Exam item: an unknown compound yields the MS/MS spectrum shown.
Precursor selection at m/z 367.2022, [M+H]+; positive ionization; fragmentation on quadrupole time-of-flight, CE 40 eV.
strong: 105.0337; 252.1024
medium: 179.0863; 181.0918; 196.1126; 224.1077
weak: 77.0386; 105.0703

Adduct [M+H]+ -> M = 367.2022 - 1.0073 = 366.1949 Da
A 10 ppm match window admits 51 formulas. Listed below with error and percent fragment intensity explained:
C15H26N8OS -0.3 ppm, 92%
C22H26N2O3 +1.6 ppm, 96%
C15H23FN8O2 +5.8 ppm, 92%
best_formula=C22H26N2O3 ppm_error=+1.6 rdbe=11
Subformula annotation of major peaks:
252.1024 C16H14NO2+, loss of C6H13NO
224.1077 C15H14NO+, loss of C7H13NO2
196.1126 C14H14N+, loss of C8H13NO3
105.0337 C7H5O+, loss of C15H22N2O2; benzoyl
77.0386 C6H5+, loss of C16H22N2O3; phenyl
Here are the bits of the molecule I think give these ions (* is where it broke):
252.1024 *C(=O)c1ccc(C(=O)NCc2cccc(C)c2)cc1
224.1077 *c1ccc(C(=O)NCc2cccc(C)c2)cc1
Taken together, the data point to 4-[3-(methoxymethyl)pyrrolidine-1-carbonyl]-N-[(3-methylphenyl)methyl]benzamide (C22H26N2O3; COCC1CCN(C(=O)c2ccc(C(=O)NCc3cccc(C)c3)cc2)C1).
